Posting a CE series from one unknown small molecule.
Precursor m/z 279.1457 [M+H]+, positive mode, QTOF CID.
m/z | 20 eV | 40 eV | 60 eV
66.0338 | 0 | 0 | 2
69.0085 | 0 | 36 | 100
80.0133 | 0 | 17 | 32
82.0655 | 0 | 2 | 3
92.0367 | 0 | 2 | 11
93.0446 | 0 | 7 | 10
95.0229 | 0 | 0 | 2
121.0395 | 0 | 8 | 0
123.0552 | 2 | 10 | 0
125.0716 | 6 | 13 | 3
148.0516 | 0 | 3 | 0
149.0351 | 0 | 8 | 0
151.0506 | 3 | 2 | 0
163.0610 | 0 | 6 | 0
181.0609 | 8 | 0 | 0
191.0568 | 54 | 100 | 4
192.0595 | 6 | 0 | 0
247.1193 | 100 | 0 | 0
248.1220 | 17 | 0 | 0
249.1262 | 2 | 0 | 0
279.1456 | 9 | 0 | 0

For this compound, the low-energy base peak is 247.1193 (C12H15N4O2+) and the high-energy base peak is 69.0085 (C2HN2O+).
Annotate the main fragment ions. 247.1193 C12H15N4O2+, 191.0568 C8H7N4O2+, 125.0716 C6H9N2O+, 92.0367 C5H4N2+, 80.0133 C4H2NO+, 69.0085 C2HN2O+. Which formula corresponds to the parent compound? C13H18N4O3. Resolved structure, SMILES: COCCn1nc(-c2nc(CC(C)C)no2)ccc1=O. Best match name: 2-(2-methoxyethyl)-6-[3-(2-methylpropyl)-1,2,4-oxadiazol-5-yl]-2,3-dihydropyridazin-3-one.
